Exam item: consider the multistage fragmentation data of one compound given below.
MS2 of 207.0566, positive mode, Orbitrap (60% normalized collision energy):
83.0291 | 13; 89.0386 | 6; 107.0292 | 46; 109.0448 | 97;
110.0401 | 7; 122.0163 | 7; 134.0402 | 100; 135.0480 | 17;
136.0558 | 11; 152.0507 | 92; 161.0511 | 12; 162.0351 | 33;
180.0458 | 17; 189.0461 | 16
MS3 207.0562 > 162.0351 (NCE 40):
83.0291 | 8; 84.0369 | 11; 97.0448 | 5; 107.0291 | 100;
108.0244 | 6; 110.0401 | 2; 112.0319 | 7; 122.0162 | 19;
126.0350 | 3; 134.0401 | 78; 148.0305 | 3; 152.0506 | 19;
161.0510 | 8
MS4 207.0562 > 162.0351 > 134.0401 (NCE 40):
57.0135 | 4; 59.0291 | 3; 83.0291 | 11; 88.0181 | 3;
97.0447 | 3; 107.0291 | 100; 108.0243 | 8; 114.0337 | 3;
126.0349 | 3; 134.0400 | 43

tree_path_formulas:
C10H8FN2O2+ -(CH3NO)-> C9H5FNO+ -(CO)-> C8H5FN+
Adduct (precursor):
[M+H]+
Based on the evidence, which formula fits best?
C10H7FN2O2
Proposed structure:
c1(F)ccc(-n2ccnc2)c(C(=O)O)c1
